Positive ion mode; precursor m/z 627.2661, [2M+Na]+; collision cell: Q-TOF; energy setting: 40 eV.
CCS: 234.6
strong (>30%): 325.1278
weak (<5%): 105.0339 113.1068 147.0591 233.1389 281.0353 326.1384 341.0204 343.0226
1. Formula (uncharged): C15H18N4O3
2. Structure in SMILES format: COC1CC(CO)N(C(=O)c2cccc(-c3ncn[nH]3)c2)C1
